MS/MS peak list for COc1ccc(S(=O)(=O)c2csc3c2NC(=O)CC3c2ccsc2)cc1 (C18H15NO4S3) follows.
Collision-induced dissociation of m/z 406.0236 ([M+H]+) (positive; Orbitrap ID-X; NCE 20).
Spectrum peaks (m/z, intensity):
[234.0035,35] [C11H8NOS2+] [296.0045,100] [C12H10NO4S2+] [315.9757,21] [322.0197,77] [C14H12NO4S2+] [364.0121,43] [C16H14NO3S3+] [406.0235,74] [C18H16NO4S3+]
